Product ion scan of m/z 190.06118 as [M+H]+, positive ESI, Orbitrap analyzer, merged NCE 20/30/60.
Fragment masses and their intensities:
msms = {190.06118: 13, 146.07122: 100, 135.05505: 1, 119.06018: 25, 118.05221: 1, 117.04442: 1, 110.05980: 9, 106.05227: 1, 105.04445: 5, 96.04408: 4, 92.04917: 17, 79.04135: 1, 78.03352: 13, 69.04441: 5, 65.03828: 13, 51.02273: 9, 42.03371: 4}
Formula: C9H7N3O2
Smiles: O=C(O)c1ccc(-n2ccnc2)cn1
